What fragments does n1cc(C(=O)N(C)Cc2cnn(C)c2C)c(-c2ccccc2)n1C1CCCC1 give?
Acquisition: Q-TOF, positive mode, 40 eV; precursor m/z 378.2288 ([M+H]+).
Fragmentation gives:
strong (>30%): 109.0763 [C6H9N2+] 171.0558 [C10H7N2O+]
medium (5-30%): 239.1183 [C15H15N2O+]
CCS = 197.9
